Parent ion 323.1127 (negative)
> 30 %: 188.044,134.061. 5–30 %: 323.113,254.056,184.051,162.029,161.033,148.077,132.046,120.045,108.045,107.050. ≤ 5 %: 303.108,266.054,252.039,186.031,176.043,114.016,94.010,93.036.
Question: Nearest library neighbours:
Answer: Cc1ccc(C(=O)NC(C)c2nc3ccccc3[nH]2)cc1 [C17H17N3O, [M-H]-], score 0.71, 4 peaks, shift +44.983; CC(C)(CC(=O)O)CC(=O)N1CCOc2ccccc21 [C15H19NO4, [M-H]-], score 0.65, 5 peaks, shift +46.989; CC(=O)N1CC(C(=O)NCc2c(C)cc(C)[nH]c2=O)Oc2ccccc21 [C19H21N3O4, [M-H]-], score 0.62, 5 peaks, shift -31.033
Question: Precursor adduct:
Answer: [M-H]-
Question: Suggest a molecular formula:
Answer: C15H15F3N4O
Question: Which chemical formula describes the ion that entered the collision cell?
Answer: C15H14F3N4O-
Question: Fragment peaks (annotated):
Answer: 188.044 C7H5F3N3-; 162.029 C5H3F3N3-; 161.033 C6H4F3N2-; 134.061 C8H8NO-; 108.045 C6H6NO-
Question: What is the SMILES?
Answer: c1(C(F)(F)F)ccc(N2CCN(c3cccc(O)c3)CC2)nn1
Question: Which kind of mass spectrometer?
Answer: Bruker timsTOF Pro 2
Question: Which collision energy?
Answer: 40 eV
Question: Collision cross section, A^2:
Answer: 180.5
